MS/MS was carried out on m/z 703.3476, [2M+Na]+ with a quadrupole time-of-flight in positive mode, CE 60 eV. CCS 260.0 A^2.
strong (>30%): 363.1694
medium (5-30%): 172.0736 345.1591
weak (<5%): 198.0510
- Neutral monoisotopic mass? 340.1787
- Which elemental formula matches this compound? C20H24N2O3
- Which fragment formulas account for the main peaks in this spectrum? 172.0736 C9H11NNaO+
- Deduced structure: COc1ccc(C)cc1CCNC(=O)NC1c2ccccc2CC1O
